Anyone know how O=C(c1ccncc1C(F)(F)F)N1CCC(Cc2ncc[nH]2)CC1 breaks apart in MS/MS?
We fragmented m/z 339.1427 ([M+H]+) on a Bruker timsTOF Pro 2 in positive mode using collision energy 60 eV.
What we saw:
ions = [(81.046,18),(82.054,22),(95.062,11),(107.062,7),(119.012,17),(119.062,11),(121.077,8),(126.016,12),(133.077,8),(146.022,100),(149.109,9),(174.017,22)]
CCS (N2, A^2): 170.9
